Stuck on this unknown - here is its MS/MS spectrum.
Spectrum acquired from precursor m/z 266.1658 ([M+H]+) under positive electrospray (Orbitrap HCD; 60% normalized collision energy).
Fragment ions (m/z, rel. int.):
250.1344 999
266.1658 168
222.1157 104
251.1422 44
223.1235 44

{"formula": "C17H19N3", "groups": "aniline nitrogen; benzene ring; pyridine", "smiles": "CN(C)c1ccc2cc3ccc(N(C)C)cc3nc2c1", "name": "Acridine orange"}
